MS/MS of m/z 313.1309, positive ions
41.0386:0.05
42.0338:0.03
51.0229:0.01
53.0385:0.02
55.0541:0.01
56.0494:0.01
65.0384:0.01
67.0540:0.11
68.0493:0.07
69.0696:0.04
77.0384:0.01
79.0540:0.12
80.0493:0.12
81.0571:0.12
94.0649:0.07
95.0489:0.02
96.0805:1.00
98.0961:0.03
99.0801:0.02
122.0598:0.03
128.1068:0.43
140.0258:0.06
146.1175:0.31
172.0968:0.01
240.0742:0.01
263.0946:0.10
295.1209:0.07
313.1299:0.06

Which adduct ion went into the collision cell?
[M+H]+
Top-ranked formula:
C15H21ClN2O3
Precursor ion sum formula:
C15H22ClN2O3+
What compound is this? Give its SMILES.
COCC1(O)CCN(C(=O)Nc2ccc(Cl)cc2C)CC1
Instrument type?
Orbitrap ID-X, MSn scans merged into one pseudo-MS2
CE:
merged NCE 20/30/40/60
